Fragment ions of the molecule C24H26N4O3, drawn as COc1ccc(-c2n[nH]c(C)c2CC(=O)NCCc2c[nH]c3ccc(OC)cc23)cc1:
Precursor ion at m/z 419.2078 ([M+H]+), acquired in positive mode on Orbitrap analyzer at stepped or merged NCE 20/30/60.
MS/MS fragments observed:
m/z: 131.0729,143.0729,159.0678,160.0756,174.0914,184.0757,186.0787,191.1179,201.1022,229.0972,246.1236,419.2081
RA: 5,8,25,10,100,4,8,3,35,15,7,37
ion: C9H9N+,C10H9N+,C10H9NO+,C10H10NO+,C11H12NO+,C12H10NO+,C11H10N2O+,C11H15N2O+,C12H13N2O+,C13H13N2O2+,C13H16N3O2+,C24H27N4O3+
